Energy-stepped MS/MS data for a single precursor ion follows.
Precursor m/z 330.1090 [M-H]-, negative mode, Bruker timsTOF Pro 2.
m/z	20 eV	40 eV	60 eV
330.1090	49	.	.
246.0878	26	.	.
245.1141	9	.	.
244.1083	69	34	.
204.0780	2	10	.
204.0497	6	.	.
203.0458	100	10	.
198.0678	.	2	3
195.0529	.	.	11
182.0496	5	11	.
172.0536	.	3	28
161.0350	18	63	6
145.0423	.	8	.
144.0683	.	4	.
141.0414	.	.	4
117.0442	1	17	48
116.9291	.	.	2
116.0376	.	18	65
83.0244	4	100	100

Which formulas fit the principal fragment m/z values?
246.0878 C12H12N3O3-, 244.1083 C13H14N3O2-, 204.0780 C10H10N3O2-, 172.0536 C9H6N3O-, 117.0442 C7H5N2-, 116.0376 C7H4N2-, 83.0244 C3H3N2O-
Suggest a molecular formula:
C16H17N3O5
SMILES:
Cc1nc(-c2cccc(C(=O)N3CCOC(CC(=O)O)C3)c2)no1
